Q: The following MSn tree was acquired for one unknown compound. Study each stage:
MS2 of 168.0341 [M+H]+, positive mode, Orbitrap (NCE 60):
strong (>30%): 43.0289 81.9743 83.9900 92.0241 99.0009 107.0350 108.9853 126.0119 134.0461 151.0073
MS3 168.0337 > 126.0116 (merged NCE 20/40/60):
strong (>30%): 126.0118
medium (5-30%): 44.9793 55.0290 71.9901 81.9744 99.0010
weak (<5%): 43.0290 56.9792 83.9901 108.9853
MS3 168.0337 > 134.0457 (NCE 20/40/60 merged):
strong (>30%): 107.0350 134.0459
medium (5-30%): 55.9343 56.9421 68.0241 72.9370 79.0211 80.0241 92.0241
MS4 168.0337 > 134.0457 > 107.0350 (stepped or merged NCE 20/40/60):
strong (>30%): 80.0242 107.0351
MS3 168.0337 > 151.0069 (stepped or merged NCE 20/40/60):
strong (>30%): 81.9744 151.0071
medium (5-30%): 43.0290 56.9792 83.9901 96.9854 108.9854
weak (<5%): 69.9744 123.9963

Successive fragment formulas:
C5H6N5S+ -(CH2N2)-> C4H4N3S+
C5H6N5S+ -(H2S)-> C5H4N5+ -(CHN)-> C4H3N4+
C5H6N5S+ -(H3N)-> C5H3N4S+
Formula	C5H5N5S
Class	Purines and purine derivatives
Name	6-Thioguanine
Smiles	Nc1nc(S)c2[nH]cnc2n1
Reported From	Paris polyphylla
